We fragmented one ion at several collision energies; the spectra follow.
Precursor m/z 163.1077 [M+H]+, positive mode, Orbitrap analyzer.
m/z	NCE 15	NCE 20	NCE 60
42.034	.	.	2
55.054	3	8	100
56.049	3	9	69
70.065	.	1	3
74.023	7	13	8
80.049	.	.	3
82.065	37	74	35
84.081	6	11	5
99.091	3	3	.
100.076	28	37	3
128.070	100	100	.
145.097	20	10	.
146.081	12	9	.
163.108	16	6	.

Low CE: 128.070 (C6H10NO2+) most intense. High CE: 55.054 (C4H7+) most intense.
FRAGMENTS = 146.081 C6H12NO3+; 145.097 C6H13N2O2+; 128.070 C6H10NO2+; 100.076 C5H10NO+; 84.081 C5H10N+; 82.065 C5H8N+; 74.023 C2H4NO2+; 56.049 C3H6N+
FORMULA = C6H14N2O3
CLASS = Organic acids and derivatives / Carboxylic acids and derivatives
NAME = 5-hydroxylysine
SMILES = NCC(O)CCC(N)C(=O)O
